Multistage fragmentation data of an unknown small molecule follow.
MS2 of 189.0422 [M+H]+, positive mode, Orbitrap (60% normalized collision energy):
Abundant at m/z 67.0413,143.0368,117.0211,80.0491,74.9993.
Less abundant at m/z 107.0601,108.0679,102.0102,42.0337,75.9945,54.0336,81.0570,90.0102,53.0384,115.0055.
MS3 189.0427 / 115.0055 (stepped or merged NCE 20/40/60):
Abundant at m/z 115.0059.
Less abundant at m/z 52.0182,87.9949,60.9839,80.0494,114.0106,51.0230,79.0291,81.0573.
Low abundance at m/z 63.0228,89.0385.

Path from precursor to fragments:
C7H10ClN2O2+, minus C3H6O2 gives C4H4ClN2+
formula: C7H9ClN2O2
smiles: Cc1c(Cl)cnn1C(C)C(=O)O
